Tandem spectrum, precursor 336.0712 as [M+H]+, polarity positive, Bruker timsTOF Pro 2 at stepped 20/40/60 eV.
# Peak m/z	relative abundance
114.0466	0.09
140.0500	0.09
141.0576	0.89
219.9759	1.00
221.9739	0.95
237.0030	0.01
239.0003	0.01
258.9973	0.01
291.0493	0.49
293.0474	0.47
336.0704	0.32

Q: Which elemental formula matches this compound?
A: C15H18BrN3O
Q: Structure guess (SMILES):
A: CCC(C)(NCc1cc(Br)cc2cccnc12)C(N)=O
